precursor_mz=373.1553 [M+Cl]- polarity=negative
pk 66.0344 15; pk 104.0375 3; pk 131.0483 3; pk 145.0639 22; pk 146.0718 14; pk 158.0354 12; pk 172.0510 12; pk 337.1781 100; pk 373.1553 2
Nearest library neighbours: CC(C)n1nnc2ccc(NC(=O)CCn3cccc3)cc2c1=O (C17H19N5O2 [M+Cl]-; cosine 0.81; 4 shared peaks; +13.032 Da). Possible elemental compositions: C18H22N6O (+1.2 ppm), C10H23F5N6O (+1.6 ppm), C17H27ClN4O (-4.3 ppm); 19 CHNOPSFCl formulas within 5 ppm. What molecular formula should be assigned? C18H22N6O. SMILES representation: Cc1nnnn1-c1cccc(NC(=O)C(CC(C)C)n2cccc2)c1. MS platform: Orbitrap ID-X. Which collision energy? merged NCE 15/20/60.
